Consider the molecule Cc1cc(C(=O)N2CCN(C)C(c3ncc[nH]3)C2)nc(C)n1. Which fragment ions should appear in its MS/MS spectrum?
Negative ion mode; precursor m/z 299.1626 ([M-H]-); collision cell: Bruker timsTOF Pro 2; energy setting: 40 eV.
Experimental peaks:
dominant [above 30% of base peak] at m/z 122.0718 107.0480 134.0347.
intermediate [5-30%] at m/z 106.0449 271.1648 93.0461 164.1185 187.1003 106.0409 105.0333 213.1022.
minor [below 5%] at m/z 163.0979.
CCS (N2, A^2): 170.8
